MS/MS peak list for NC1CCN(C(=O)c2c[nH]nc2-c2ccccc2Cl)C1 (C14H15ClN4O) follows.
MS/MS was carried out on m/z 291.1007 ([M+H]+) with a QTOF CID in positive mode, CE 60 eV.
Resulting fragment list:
- +++, over 30%: 205.017 / 178.006 / 150.011 / 149.016 / 123.000 / 111.000
- ++, 5 to 30%: 138.011
